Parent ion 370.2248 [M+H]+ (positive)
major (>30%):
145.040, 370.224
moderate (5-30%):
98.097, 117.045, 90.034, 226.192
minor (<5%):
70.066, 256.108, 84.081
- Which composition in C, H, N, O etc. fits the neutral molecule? C20H27N5O2
- Formula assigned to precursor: C20H28N5O2+
- Going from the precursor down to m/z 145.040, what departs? C12H23N3O
- Key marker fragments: 70.066 = pyrrolinium (proline/pyrrolidine immonium)
- Molecular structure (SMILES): O=C(c1ccc2[nH]ncc2c1)N1CCCC(C(=O)NCC2CCCN2C)C1
- Instrument: Bruker timsTOF Pro 2
- CE: 20/40/60 eV combined
- CCS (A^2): 188.3
